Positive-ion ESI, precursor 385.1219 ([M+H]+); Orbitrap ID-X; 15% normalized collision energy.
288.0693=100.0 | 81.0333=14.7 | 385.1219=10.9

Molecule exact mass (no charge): 384.1144. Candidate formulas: C12H22ClFN6O3S (-0.1 ppm), C20H20N2O4S (+0.6 ppm), C12H25Cl2F3N4S (+4.5 ppm); 77 CHNOPSFCl formulas within 5 ppm. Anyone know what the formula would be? C20H20N2O4S. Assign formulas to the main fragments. 288.0693 C15H14NO3S+, 81.0333 C5H5O+. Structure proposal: Cc1ccc(S(=O)(=O)N(C)c2ccc(C(=O)NCc3ccco3)cc2)cc1.
